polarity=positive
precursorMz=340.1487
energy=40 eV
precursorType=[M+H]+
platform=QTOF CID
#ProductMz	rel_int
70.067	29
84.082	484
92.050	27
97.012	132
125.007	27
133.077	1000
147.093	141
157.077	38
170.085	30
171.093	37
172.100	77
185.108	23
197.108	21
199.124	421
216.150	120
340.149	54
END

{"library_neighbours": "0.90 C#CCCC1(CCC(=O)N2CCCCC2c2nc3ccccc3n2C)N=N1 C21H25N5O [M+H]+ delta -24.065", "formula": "C19H21N3OS", "smiles": "c1ccc(CC(=O)N2CCCCC2c2nc3ccccc3n2C)s1"}
